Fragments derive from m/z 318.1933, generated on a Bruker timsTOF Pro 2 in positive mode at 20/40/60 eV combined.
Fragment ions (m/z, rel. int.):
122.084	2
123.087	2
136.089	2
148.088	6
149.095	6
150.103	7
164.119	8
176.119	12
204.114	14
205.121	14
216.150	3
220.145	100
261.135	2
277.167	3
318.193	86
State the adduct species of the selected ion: [M+H]+
Candidate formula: C16H23N5O2
Please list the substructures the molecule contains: alcohol; aniline nitrogen; piperidine; pyrimidine
Elucidated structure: Cc1noc(CC2(O)CCCN(c3cc(C(C)C)ncn3)C2)n1
What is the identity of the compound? 3-[(3-methyl-1,2,4-oxadiazol-5-yl)methyl]-1-[6-(propan-2-yl)pyrimidin-4-yl]piperidin-3-ol
